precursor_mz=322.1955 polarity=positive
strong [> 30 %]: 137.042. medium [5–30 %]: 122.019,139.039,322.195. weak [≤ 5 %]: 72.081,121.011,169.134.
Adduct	[M+H]+
Formula	C17H27N3OS
Fragments	169.134 C9H17N2O+, 137.042 C8H9S+, 122.019 C7H6S+, 121.011 C7H5S+, 72.081 C4H10N+
Groups	tertiary amine; urea; thioether; benzene ring; pyrrolidine
Smiles	CCN(C)CC1CCN(C(=O)NCc2ccc(SC)cc2)C1
Instrument	Bruker timsTOF Pro 2
Collision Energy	20/40/60 eV combined
Ccs	172.6
